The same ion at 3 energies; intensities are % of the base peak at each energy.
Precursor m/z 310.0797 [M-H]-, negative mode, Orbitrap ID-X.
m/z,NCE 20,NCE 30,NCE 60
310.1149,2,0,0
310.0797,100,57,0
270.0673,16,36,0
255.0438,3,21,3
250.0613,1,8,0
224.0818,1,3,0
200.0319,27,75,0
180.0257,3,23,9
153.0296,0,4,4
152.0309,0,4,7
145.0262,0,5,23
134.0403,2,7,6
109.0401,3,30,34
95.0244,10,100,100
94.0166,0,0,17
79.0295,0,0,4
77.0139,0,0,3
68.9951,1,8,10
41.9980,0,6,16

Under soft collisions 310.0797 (C14H11F3N3O2-) leads; under hard collisions 95.0244 (C4H3N2O-) leads.
MS2 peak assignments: 270.0673 C14H9FN3O2-, 255.0438 C13H6FN3O2-, 145.0262 C7H4F3-, 109.0401 C5H5N2O-, 95.0244 C4H3N2O-, 94.0166 C4H2N2O-, 41.9980 CNO-. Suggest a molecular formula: C14H12F3N3O2. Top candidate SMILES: COc1ncc(C(=O)NCc2ccccc2C(F)(F)F)cn1. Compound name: 2-METHOXY-N-{[2-(TRIFLUOROMETHYL)PHENYL]METHYL}PYRIMIDINE-5-CARBOXAMIDE.
